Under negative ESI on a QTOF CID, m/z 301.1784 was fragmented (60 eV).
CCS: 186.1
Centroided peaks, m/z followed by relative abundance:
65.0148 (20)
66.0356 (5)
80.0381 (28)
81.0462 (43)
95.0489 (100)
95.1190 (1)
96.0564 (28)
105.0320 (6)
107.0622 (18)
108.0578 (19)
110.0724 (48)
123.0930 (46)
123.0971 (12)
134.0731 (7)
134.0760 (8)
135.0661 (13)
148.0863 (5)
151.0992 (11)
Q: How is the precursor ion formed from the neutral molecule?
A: [M-H]-
Q: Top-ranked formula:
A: C15H22N6O
Q: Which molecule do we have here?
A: N-{3-methyl-5H,6H,7H,8H-[1,2,4]triazolo[4,3-a]pyridin-6-yl}-3-(2-methylpropyl)-1H-pyrazole-5-carboxamide
Q: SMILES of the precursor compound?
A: Cc1nnc2n1CC(NC(=O)c1cc(CC(C)C)n[nH]1)CC2
